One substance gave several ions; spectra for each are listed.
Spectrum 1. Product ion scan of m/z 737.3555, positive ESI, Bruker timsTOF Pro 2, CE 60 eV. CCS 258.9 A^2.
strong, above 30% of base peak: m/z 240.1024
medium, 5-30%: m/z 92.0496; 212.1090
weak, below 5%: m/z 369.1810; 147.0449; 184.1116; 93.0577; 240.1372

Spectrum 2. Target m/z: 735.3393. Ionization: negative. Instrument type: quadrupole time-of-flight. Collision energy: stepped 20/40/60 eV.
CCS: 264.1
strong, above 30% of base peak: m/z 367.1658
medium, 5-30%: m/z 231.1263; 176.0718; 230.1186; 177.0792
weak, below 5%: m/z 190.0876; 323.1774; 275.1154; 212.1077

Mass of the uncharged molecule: 368.1741 from 737.3555 as [2M+H]+; 368.1733 from 735.3393 as [2M-H]-.
FORMULA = C21H24N2O4
FRAGMENTS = from the [2M-H]- precursor, 367.1658 C21H23N2O4-; 323.1774 C20H23N2O2-; 230.1186 C14H16NO2-; 190.0876 C11H12NO2-; 176.0718 C10H10NO2-
SMILES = C1C(C(=O)O)CCCN1C(=O)c1cc(C)c(OCc2cccnc2)c(C)c1
NAME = 1-{3,5-dimethyl-4-[(pyridin-3-yl)methoxy]benzoyl}piperidine-3-carboxylic acid
